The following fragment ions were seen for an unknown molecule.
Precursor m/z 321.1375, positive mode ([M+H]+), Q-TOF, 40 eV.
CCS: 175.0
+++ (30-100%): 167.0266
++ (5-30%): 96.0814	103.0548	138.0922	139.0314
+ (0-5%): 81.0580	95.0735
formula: C17H21ClN2O2
rdbe: 8
groups: amide, benzene ring, aryl chloride
smiles: c1c(C)c(C)cc(C(=O)NC(C)Cc2c(C)noc2C)c1Cl
name: 2-chloro-N-[1-(3,5-dimethyl-1,2-oxazol-4-yl)propan-2-yl]-4,5-dimethylbenzamide
